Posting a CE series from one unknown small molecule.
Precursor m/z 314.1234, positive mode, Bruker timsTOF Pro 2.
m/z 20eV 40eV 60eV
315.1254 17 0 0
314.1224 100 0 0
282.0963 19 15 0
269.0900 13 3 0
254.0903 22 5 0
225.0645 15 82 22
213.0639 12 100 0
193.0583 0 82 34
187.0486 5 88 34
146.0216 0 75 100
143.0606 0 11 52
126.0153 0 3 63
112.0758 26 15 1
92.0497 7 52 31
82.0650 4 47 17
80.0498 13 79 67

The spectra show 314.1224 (C13H15F3N5O+) as the strongest signal at low energy, with 146.0216 (C6H3F3N+) taking its place at high energy.
Which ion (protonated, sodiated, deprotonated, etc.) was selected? [M+H]+. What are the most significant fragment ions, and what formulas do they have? 282.0963 C12H11F3N5+, 225.0645 C11H8F3N2+, 213.0639 C10H8F3N2+, 187.0486 C8H6F3N2+, 146.0216 C6H3F3N+, 143.0606 C9H7N2+, 126.0153 C6H2F2N+, 82.0650 C5H8N+. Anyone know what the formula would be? C13H14F3N5O. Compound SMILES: COC1CN(c2cccc(C(F)(F)F)n2)CC1c1c[nH]nn1.
